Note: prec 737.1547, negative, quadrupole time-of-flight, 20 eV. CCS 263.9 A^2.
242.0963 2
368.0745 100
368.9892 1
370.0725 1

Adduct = [2M-H]-
Formula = C15H19N3O4S2
Groups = carboxylic acid, sulfonamide, thiophene, pyrazole
Smiles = C1(c2c(NS(=O)(=O)c3cc(C(=O)O)cs3)cnn2CC(C)C)CC1
